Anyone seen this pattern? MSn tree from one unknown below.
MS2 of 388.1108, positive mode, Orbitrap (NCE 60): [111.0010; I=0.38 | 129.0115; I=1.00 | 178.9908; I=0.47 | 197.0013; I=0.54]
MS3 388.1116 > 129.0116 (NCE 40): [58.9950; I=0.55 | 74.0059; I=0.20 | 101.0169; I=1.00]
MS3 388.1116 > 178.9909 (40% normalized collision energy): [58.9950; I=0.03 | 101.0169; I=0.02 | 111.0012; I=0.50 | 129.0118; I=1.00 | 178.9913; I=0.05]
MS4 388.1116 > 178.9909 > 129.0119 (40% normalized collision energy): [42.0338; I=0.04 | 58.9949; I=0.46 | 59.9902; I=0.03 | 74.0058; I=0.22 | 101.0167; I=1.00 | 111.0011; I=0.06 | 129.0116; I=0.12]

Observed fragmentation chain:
C22H18N3O2S+ -(C15H15N)-> C7H3N2O2S+
adduct: [M+H]+
formula: C22H17N3O2S
smiles: c1nc2sccn2c(=O)c1C(=O)N1Cc2ccccc2C(c2ccccc2)C1
